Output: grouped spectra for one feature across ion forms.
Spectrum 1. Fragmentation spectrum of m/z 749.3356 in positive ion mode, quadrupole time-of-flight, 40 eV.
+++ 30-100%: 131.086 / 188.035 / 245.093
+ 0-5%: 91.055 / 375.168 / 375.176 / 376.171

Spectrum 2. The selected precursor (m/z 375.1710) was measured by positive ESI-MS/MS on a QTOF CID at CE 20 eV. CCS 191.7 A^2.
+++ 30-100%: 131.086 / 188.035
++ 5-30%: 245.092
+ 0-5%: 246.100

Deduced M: 374.1642 from 749.3356 as [2M+H]+; 374.1637 from 375.1710 as [M+H]+.
Give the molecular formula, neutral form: C23H22N2O3
Peak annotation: from the [2M+H]+ precursor, 245.093 C13H13N2O3+, 188.035 C10H6NO3+, 131.086 C10H11+
Annotation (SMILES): CN1C(=O)c2ccc(C(=O)N(C3CC3)C3CCCc4ccccc43)cc2C1=O
